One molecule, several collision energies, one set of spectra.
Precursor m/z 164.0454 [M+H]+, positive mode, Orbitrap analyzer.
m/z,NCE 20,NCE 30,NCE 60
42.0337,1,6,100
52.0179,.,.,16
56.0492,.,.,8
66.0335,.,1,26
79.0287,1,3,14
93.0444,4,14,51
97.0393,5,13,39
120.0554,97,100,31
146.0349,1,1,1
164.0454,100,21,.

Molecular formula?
C7H5N3O2
Any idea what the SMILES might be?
O=C(O)c1cnc2cccnn12
Q: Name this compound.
imidazo[1,2-b]pyridazine-3-carboxylic acid
